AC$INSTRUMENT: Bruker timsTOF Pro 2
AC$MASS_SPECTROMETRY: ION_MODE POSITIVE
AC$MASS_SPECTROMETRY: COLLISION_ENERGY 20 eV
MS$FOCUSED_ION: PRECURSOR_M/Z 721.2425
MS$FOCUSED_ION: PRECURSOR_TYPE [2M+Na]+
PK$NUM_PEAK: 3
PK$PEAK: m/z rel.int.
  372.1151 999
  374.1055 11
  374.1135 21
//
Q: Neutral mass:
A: 349.1260
Q: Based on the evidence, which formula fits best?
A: C17H20FN3O2S
Q: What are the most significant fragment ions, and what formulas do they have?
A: 372.1151 C17H20FN3NaO2S+
